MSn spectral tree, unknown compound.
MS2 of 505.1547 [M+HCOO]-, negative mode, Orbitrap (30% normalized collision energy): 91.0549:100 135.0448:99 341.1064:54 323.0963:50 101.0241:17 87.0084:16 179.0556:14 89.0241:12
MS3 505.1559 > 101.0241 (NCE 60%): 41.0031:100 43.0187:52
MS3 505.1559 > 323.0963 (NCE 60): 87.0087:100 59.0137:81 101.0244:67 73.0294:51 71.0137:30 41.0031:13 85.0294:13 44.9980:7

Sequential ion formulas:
C21H29O14- -(C17H24O11)-> C4H5O3-
C21H29O14- -(C9H10O4)-> C12H19O10-
Top-ranked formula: C20H28O12
Write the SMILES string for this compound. O=C(Cc1ccccc1)OCC1OC(OC2OC(CO)C(O)C(O)C2O)C(O)C(O)C1O
